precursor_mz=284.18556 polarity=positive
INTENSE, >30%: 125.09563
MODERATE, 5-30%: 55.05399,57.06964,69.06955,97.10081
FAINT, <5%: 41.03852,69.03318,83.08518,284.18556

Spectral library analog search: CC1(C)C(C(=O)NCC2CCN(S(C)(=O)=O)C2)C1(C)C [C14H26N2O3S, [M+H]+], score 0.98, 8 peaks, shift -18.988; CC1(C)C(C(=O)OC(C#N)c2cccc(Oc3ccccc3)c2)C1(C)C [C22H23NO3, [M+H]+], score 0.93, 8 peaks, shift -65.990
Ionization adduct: [M+H]+
Identify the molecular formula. C15H25NO4
Major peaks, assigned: 125.09563 C8H13O+, 97.10081 C7H13+, 69.06955 C5H9+, 57.06964 C4H9+, 55.05399 C4H7+
Substructure-indicative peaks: 57.06964 = butyl cation
Notes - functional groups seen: ester; amide; methoxy
Proper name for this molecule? methyl 4-(2,2,3,3-tetramethylcyclopropaneamido)oxane-4-carboxylate
Canonical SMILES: COC(=O)C1(NC(=O)C2C(C)(C)C2(C)C)CCOCC1
MS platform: Orbitrap ID-X
CE: stepped or merged NCE 15/20/60
